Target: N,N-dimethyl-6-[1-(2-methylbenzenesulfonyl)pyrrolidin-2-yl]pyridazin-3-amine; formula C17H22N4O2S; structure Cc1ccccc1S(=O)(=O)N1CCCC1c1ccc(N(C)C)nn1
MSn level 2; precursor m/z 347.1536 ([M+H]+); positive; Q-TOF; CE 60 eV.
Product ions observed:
tall (over 30%): m/z 91.055 [C7H7+],119.061 [C7H7N2+],134.084 [C8H10N2+]
medium (5 to 30%): m/z 93.059,94.065,106.066,118.053 [C7H6N2+],120.081,131.061 [C8H7N2+],132.068 [C8H8N2+],133.078,148.088 [C8H10N3+],161.095,162.103 [C9H12N3+],174.103 [C10H12N3+],176.119 [C10H14N3+]
CCS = 179.1
